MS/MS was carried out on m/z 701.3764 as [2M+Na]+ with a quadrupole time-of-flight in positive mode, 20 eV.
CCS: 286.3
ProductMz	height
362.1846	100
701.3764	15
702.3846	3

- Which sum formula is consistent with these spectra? C20H25N3O2
- Formula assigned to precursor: C40H50N6NaO4+
- Assign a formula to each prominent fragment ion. 362.1846 C20H25N3NaO2+
